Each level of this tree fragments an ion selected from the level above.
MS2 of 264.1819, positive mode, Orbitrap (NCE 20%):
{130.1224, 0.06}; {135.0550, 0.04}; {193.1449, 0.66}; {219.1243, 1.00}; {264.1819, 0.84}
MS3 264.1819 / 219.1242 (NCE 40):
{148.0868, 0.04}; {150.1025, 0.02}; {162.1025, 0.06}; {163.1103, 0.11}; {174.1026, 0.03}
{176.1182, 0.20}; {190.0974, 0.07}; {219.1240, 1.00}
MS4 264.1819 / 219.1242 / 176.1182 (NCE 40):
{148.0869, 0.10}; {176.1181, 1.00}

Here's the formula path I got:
C13H22N5O+, minus C2H7N gives C11H15N4O+, minus CHNO gives C10H14N3+
Question: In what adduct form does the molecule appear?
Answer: [M+H]+
Question: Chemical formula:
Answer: C13H21N5O
Question: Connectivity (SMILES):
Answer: CCNC(=O)N1CCCC(c2nnc3n2CCC3)C1
